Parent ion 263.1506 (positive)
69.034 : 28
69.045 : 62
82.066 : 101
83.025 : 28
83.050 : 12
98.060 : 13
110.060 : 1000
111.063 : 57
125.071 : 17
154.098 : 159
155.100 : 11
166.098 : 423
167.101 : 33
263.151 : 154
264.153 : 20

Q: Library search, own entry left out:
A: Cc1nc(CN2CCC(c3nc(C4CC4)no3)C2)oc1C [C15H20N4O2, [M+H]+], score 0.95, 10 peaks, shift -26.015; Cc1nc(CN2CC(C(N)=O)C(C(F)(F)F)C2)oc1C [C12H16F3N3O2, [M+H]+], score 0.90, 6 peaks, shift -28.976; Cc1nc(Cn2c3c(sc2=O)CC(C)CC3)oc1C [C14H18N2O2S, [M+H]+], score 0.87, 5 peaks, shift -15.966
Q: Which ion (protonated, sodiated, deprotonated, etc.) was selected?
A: [M+H]+
Q: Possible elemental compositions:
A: C13H18N4O2 (+1.3 ppm), C13H26OS2 (+3.1 ppm), C11H23N2O3P (-5.0 ppm), C12H22O6 (+6.4 ppm); 8 CHNOPSFCl formulas within 10 ppm
Q: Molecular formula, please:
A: C13H18N4O2
Q: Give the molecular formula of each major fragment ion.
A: 166.098 C8H12N3O+, 154.098 C7H12N3O+, 110.060 C6H8NO+, 82.066 C5H8N+, 69.045 C3H5N2+
Q: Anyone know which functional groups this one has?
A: tertiary amine, pyrrolidine
Q: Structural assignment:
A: Cc1noc(C2CCN(Cc3nc(C)c(C)o3)C2)n1
Q: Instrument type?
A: Bruker timsTOF Pro 2
Q: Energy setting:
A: stepped 20/40/60 eV
Q: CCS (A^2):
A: 158.4
